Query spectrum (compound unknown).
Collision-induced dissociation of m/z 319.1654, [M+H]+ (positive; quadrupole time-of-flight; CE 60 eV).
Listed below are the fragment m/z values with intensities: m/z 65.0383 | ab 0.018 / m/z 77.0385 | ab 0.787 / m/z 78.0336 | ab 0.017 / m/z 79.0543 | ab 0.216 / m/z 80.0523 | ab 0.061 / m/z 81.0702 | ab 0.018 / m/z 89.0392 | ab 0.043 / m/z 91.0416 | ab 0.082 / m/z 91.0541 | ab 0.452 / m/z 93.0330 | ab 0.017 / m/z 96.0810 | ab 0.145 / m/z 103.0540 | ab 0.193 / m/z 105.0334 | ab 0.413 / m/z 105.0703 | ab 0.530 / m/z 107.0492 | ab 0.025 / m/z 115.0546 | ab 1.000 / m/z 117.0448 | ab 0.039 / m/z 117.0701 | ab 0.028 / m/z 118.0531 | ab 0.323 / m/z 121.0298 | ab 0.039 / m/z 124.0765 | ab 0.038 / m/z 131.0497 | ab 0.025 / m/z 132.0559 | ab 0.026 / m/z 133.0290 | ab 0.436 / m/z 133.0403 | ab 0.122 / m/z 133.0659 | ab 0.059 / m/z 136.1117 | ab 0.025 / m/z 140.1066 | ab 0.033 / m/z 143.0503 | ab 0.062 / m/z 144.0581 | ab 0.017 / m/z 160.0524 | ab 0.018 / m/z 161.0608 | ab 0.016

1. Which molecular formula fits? C17H22N2O4
2. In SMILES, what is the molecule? NC(=O)CC1(O)CCCN(C(=O)c2ccccc2OC2CC2)C1
